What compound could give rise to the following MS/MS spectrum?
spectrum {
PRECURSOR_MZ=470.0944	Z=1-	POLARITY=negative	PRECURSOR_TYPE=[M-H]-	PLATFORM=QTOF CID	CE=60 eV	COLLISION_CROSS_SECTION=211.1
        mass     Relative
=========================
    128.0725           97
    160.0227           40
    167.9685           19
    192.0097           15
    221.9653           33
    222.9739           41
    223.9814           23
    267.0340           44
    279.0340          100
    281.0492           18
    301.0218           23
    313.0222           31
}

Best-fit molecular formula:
C23H22ClN3O4S
Resolved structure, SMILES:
O=C(O)C1CCN(C(=O)CSc2nc3cc(Cl)ccc3c(=O)n2Cc2ccccc2)CC1
